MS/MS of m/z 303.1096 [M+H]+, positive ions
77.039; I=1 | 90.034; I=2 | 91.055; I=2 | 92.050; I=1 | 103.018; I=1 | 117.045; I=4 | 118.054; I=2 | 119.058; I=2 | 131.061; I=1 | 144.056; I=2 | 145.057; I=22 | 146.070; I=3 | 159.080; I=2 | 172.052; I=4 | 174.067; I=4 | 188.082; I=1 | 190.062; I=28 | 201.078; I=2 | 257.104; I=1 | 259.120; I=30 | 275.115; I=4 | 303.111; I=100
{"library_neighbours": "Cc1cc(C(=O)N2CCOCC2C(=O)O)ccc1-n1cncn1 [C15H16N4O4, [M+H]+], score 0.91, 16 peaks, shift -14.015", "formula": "C14H14N4O4", "precursor_ion": "C14H15N4O4+", "fragments": "275.115 C13H15N4O3+; 259.120 C13H15N4O2+; 174.067 C9H8N3O+; 172.052 C9H6N3O+", "name": "4-[4-(1H-1,2,4-triazol-1-yl)benzoyl]morpholine-3-carboxylic acid", "smiles": "n1(-c2ccc(C(=O)N3CCOCC3C(=O)O)cc2)cncn1", "instrument": "Bruker timsTOF Pro 2", "collision_energy": "stepped 20/40/60 eV", "ccs": "180.6"}
